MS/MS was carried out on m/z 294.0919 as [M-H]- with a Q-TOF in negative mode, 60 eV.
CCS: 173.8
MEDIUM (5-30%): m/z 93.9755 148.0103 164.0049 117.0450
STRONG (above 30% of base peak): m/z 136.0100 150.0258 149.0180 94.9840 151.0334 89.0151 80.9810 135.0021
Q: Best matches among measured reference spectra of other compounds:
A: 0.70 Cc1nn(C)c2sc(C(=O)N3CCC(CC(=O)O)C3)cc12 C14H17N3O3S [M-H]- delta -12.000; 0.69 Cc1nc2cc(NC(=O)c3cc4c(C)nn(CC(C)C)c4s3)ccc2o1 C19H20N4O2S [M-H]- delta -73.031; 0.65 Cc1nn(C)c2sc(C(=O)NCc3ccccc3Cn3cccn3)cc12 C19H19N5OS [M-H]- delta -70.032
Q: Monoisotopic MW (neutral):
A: 295.0991
Q: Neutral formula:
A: C13H17N3O3S
Q: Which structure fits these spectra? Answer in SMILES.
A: Cc1nn(C)c2sc(C(=O)N(CC(=O)O)C(C)C)cc12
